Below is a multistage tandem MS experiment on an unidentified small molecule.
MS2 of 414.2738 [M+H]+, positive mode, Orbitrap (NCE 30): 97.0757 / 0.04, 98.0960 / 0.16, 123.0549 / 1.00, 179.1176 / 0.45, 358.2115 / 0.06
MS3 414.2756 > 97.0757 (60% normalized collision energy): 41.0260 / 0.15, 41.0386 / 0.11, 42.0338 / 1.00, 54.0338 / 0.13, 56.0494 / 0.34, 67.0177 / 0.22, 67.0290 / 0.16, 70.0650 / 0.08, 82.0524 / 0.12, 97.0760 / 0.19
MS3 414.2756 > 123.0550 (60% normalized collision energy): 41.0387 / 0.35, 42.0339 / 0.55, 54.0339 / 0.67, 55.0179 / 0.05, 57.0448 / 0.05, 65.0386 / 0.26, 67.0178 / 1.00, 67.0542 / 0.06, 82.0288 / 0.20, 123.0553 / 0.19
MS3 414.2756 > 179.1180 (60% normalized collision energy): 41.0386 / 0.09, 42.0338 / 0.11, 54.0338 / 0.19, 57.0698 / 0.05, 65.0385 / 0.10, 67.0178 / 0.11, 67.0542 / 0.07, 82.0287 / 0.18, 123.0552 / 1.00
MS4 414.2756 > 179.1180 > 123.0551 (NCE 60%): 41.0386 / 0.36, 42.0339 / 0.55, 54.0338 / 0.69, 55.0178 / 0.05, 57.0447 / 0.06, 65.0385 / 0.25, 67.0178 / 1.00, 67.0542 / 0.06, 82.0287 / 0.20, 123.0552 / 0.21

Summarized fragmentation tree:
C24H36N3O3+ -(C19H27NO3)-> C5H9N2+
C24H36N3O3+ -(C18H29NO2)-> C6H7N2O+
C24H36N3O3+ -(C14H21NO2)-> C10H15N2O+ -(C4H8)-> C6H7N2O+
Determine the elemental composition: C24H35N3O3
Proposed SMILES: CCOc1ccc(C2(CNC(=O)c3c(C)nn(C(C)(C)C)c3C)CCOCC2)cc1
